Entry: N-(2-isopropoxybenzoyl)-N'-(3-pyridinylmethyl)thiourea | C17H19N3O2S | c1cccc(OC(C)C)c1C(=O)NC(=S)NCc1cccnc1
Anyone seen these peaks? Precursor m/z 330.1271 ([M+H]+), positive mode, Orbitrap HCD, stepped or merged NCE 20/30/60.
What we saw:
43.018:2% (C2H3O+)
93.057:93% (C6H7N+)
121.028:24% (C7H5O2+)
138.055:32% (C7H8NO2+)
151.032:100% (C7H7N2S+)
163.075:20% (C10H11O2+)
180.102:8% (C10H14NO2+)
330.127:41% (C17H20N3O2S+)
